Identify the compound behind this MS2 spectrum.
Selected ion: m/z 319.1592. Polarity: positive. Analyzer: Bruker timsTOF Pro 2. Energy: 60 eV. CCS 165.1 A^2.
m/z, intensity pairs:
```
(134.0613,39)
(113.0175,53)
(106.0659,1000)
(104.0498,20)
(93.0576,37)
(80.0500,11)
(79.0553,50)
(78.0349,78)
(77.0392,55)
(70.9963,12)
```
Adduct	[M+H]+
Neutral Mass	318.1514
Precursor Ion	C16H23N4OS+
Fragments	134.0613 C8H8NO+, 113.0175 C4H5N2S+, 106.0659 C7H8N+, 93.0576 C6H7N+, 78.0349 C5H4N+, 77.0392 C6H5+
Formula	C16H22N4OS
Rdbe	8
Groups	amide; tertiary amine; pyridine; thiazole
Smiles	CCN(CC)Cc1csc(NC(=O)CCc2ccncc2)n1
